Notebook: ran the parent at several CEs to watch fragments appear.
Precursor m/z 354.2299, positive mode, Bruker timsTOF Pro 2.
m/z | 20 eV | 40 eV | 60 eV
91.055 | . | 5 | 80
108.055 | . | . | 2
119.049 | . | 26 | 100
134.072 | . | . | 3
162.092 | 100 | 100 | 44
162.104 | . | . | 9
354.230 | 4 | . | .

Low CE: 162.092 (C10H12NO+) most intense. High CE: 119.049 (C8H7O+) most intense.
ADDUCT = [M+H]+
FORMULA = C20H27N5O
SMILES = CN(C)Cc1ccccc1C(=O)N(C)CC1CCCN1c1cccnn1
